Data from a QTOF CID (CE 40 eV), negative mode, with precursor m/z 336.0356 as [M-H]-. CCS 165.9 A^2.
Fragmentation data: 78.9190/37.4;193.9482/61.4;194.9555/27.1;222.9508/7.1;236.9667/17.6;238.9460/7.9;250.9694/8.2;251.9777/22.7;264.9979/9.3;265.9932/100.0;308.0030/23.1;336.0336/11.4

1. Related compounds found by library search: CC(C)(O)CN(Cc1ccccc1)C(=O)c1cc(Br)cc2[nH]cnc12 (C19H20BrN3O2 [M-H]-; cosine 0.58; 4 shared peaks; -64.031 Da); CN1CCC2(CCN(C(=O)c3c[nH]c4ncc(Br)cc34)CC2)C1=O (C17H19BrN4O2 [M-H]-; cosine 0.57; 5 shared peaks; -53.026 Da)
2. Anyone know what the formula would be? C14H16BrN3O2
3. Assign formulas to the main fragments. 308.0030 C12H11BrN3O2-; 265.9932 C10H9BrN3O-; 251.9777 C9H7BrN3O-; 193.9482 C7H3BrN2-; 78.9190 Br-
4. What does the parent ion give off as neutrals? C2H4 (ethylene) to 308.0030
5. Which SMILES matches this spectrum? CN(CC1(O)CCC1)C(=O)c1cc(Br)cc2[nH]cnc12
